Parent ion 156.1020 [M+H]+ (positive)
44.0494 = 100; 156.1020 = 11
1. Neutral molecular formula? C8H13NO2
2. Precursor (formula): C8H14NO2+
3. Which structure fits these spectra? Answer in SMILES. COC(=O)C1=CCCN(C)C1
4. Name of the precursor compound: arecoline
5. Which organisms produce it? Areca catechu
6. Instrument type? Orbitrap ID-X
7. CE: NCE 30
